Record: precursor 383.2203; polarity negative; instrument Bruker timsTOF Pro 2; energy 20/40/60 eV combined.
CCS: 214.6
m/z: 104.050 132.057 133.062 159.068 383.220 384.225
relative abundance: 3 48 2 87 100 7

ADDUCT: [M-H]-
PRECURSOR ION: C20H27N6O2-
FRAGMENTS: 159.068 C8H7N4-
FORMULA: C20H28N6O2
SMILES: O=C(NCC1(N2CCOCC2)CCCCC1)Nc1cnn(-c2ccccc2)n1
